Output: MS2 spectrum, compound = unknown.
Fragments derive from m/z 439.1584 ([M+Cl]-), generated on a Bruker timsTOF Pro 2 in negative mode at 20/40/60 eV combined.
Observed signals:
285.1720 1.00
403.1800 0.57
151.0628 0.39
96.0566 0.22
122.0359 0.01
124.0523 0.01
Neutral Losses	ClH (hydrogen chloride) to 403.1800
Formula	C20H28N4O3S
Smiles	Cc1cccc(C(C)(C)NCC(=O)Nc2cc(C)nn2C2CCS(=O)(=O)C2)c1
